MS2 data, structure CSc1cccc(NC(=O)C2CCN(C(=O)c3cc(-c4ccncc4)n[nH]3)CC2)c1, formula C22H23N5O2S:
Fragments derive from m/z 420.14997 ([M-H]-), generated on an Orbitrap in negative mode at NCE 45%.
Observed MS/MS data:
41.99850 Th, 11 "CNO-" / 123.01522 Th, 10 "C6H5NS-" / 133.07750 Th, 19 / 138.03865 Th, 44 "C7H8NS-" / 144.05708 Th, 52 "C8H6N3-" / 169.05232 Th, 7 "C9H5N4-" / 187.06299 Th, 31 "C9H7N4O-" / 237.11502 Th, 11 "C14H13N4-" / 238.09920 Th, 3 "C14H12N3O-" / 239.09413 Th, 3 "C13H11N4O-" / 249.10710 Th, 13 "C13H17N2OS-" / 255.12564 Th, 9 "C14H15N4O-" / 281.10477 Th, 100 "C15H13N4O2-" / 309.08206 Th, 2 "C16H13N4OS-" / 420.15054 Th, 13 "C22H22N5O2S-"
